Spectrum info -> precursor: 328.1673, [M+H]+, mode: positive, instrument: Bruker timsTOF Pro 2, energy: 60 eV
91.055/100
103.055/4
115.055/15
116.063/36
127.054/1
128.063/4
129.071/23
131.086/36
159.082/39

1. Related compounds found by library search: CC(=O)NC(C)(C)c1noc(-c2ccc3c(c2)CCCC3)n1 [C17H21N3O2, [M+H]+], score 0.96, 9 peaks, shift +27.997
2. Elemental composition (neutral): C18H21N3O3
3. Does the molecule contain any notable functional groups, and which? amide; alcohol; benzene ring; pyrrolidine
4. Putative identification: (3S,5R)-5-(3-methyl-1,2,4-oxadiazol-5-yl)-1-(5,6,7,8-tetrahydronaphthalene-2-carbonyl)pyrrolidin-3-ol
5. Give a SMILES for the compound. N1(C(=O)c2ccc3c(c2)CCCC3)CC(O)CC1c1nc(C)no1
